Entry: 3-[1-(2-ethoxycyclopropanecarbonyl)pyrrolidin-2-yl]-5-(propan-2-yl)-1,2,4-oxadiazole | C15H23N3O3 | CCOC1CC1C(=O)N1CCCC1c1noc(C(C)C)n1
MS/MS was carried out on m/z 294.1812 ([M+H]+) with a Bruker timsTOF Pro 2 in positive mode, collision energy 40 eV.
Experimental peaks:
70.065 100 C4H8N+
85.029 6 C4H5O2+
85.065 14 C5H9O+
112.087 3 C5H10N3+
136.076 2 C8H10NO+
154.087 4 C8H12NO2+
CCS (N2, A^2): 171.2
